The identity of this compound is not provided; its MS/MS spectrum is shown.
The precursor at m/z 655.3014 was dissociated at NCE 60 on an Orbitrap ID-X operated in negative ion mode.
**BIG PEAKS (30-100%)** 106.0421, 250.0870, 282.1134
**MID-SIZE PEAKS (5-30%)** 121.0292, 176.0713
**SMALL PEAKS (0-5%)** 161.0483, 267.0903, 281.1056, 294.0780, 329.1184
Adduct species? [M+HCOO]-
If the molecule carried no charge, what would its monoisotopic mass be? 610.3043
Neutral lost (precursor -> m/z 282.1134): C21H27NO5
Chemical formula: C37H42N2O6
Superclass/class: Benzylisoquinolines
Structural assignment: COc1cc2c(cc1OC)C(Cc1ccc(O)c(Oc3cc4c(cc3OC)CCN(C)C4Cc3ccc(O)cc3)c1)N(C)CC2
Best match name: Liensinine
Which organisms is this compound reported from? Nelumbo nucifera
